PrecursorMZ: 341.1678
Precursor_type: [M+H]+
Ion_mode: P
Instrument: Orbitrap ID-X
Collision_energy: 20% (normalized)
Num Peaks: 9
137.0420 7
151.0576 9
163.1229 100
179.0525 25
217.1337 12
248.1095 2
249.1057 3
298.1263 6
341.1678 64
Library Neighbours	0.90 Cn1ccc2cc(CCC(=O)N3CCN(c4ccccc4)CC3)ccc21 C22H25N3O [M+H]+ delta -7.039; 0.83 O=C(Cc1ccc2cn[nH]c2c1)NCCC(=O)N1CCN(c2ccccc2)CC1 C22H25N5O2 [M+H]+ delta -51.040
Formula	C20H24N2OS
Fragments	217.1337 C13H17N2O+, 179.0525 C10H11OS+, 163.1229 C10H15N2+, 151.0576 C9H11S+, 137.0420 C8H9S+
Rdbe	10
Smiles	Cc1ccc(SCCC(=O)N2CCN(c3ccccc3)CC2)cc1
